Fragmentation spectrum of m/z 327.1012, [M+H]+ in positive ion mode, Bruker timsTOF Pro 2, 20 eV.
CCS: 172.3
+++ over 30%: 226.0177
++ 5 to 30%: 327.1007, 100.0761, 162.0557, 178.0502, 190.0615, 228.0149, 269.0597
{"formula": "C14H18N2O5S", "fragments": "269.0597 C11H13N2O4S+, 226.0177 C9H8NO4S+, 162.0557 C9H8NO2+, 100.0761 C5H10NO+", "groups": "sulfonamide; carbamate; benzene ring; morpholine", "smiles": "O=S(=O)(c1ccc(N2CCOC2=O)cc1)N1CCOCC1C", "name": "3-{4-[(3-methylmorpholin-4-yl)sulfonyl]phenyl}-1,3-oxazolidin-2-one"}
